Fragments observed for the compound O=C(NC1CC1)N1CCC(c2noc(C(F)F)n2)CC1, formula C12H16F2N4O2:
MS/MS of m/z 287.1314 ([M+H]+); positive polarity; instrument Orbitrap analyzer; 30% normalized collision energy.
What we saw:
TALL (30-100%): 230.0739, 110.0601, 248.0844, 67.0542
MEDIUM (5-30%): 152.0819, 82.0651, 187.0679, 109.0761, 92.0495, 204.0945, 135.0554, 188.0631
